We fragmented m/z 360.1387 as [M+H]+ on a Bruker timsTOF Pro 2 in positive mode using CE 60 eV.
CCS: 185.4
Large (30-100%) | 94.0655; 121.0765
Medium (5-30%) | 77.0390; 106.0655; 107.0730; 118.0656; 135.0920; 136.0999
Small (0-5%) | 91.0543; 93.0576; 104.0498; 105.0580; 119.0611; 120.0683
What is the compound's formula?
C18H21N3O3S
Any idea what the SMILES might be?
CN(C)c1ccccc1NS(=O)(=O)c1ccc2c(c1)C(C)(C)C(=O)N2
